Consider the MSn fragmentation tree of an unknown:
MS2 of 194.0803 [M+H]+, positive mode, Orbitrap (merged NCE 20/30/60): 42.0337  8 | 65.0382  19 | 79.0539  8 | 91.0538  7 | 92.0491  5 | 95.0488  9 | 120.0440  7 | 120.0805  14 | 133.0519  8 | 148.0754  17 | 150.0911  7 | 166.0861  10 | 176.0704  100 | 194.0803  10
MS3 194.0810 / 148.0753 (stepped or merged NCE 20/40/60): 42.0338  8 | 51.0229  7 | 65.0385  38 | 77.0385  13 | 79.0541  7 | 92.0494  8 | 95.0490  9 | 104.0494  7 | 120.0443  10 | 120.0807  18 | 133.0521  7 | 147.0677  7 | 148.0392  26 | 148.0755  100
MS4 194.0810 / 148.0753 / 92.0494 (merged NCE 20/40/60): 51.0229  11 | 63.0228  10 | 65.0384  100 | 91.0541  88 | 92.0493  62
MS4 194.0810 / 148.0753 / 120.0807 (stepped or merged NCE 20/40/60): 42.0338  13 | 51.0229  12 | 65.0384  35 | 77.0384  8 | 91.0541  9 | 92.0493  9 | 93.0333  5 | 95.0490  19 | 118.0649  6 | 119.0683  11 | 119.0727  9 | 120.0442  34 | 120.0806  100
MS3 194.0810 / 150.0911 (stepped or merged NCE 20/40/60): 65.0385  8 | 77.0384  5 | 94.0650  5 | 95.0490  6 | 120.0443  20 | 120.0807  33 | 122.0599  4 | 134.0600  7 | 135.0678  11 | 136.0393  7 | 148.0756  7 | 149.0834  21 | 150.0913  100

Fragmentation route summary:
C10H12NO3+, minus CH2O2 gives C9H10NO+, minus C3H4O gives C6H6N+
C10H12NO3+, minus CH2O2 gives C9H10NO+, minus CO gives C8H10N+
C10H12NO3+, minus CO2 gives C9H12NO+
Elemental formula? C10H11NO3. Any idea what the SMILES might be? C1CN(C)c2cccc(C(=O)O)c2O1.
